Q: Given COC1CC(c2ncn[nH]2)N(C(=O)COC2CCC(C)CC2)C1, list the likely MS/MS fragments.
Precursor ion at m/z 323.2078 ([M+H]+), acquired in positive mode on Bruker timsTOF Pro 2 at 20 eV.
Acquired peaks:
132.0662 : 7.4 "C5H10NO3+"
169.1088 : 13.3 "C7H13N4O+"
195.0879 : 2.4 "C8H11N4O2+"
209.1037 : 3.8 "C9H13N4O2+"
227.1146 : 100.0 "C9H15N4O3+"
323.2077 : 9.8 "C16H27N4O3+"
CCS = 180.8
